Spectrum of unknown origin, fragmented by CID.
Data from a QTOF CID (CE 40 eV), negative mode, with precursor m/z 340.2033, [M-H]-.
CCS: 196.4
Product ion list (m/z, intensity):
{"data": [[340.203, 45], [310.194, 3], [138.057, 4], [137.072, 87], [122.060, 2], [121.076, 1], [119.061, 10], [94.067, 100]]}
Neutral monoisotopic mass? 341.2103. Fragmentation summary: 310.194 C19H24N3O-, 138.057 C7H8NO2-, 137.072 C7H9N2O-, 119.061 C7H7N2-, 94.067 C6H8N-. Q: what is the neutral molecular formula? C20H27N3O2. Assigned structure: Cc1cc(C)c(C(=O)NC2CN(Cc3ccccc3)CCC2CO)[nH]1.
